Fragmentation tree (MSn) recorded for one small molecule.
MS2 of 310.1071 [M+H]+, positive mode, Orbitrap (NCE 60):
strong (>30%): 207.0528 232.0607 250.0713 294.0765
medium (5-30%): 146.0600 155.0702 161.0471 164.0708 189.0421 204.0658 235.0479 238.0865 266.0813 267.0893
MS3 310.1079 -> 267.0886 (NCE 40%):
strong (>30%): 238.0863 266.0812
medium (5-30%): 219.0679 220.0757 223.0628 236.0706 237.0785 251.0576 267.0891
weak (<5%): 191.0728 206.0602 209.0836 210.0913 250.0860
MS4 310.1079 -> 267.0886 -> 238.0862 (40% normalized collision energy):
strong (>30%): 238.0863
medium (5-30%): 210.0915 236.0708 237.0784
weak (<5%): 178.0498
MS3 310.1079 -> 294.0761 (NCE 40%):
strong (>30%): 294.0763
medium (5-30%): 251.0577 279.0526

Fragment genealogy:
C18H16NO4+ -(C2H3O)-> C16H13NO3+ -(CHO)-> C15H12NO2+
C18H16NO4+ -(CH4)-> C17H12NO4+
FORMULA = C18H15NO4
SMILES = COc1cc(OC)c2c(=O)c(C(=O)c3ccccc3)c[nH]c2c1
